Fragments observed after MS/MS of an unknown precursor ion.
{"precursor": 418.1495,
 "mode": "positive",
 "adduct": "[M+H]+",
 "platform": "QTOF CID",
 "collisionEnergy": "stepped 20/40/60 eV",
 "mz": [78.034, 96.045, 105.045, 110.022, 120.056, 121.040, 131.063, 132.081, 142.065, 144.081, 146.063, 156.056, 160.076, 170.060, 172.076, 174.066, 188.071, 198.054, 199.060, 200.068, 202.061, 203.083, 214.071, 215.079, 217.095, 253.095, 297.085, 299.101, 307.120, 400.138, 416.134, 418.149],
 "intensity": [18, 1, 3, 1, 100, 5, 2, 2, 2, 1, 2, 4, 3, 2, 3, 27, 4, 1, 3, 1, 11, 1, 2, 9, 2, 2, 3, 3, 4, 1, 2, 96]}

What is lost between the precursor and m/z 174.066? C11H11F3N2O
Molecular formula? C20H18F3N5O2
Ring/double-bond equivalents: 13
2D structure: O=C(CCc1nc(-c2ccccn2)no1)Nc1cccc2c1CN(CC(F)(F)F)C2
